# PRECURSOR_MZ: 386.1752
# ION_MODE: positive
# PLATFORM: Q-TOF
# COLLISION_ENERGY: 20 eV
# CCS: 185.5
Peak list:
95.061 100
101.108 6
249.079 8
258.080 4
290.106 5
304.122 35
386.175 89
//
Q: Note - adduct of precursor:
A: [M+H]+
Q: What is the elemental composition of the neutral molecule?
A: C20H24ClN5O
Q: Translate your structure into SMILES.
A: Cn1cc(CN2CCCN(C(=O)Cc3c[nH]c4ccc(Cl)cc34)CC2)cn1
